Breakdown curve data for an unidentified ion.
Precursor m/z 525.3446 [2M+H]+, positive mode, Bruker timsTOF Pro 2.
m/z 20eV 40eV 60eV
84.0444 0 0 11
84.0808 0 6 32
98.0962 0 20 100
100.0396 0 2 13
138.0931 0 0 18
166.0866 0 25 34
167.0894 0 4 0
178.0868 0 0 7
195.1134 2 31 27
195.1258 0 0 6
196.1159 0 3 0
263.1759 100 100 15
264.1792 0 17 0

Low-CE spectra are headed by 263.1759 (C15H23N2O2+); high-CE spectra are headed by 98.0962 (C6H12N+).
{"formula": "C15H22N2O2", "smiles": "C1CC12CN(C(=O)C1CC(=O)N(C3CCCC3)C1)C2"}
